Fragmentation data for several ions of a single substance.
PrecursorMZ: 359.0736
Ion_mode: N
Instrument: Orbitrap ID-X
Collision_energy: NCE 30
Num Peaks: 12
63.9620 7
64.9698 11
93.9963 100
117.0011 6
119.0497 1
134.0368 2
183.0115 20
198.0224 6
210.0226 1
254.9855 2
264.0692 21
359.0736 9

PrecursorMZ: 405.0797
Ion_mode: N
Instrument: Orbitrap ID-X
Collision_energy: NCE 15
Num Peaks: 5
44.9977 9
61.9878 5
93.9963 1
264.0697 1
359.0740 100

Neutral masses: 360.0809 from 359.0736 as [M-H]-, 360.0815 from 405.0797 as [M+HCOO]-.
Predicted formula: C14H20N2O5S2
Peak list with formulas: from the [M+HCOO]- precursor, 359.0740 C14H19N2O5S2-
Deduced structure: CNS(=O)(=O)C1CCN(S(=O)(=O)c2cccc3c2OCC3)CC1
